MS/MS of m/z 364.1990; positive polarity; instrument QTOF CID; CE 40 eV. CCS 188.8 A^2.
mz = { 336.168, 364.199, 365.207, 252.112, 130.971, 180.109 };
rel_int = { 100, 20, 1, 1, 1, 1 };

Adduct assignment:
[M+Na]+
Candidate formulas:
C20H27N3O2 (-1.6 ppm), C12H29ClFN7O (-2.4 ppm), C13H32N3O5P (+5.3 ppm), C15H33FNO4P (-9.8 ppm); 26 CHNOPSFCl formulas within 10 ppm
Neutral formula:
C20H27N3O2
Calculated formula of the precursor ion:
C20H27N3NaO2+
Which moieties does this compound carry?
amide; urea; benzene ring; piperidine
2D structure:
Cc1cccc(C2(C(=O)N3CCCC(N4CCNC4=O)C3)CCC2)c1
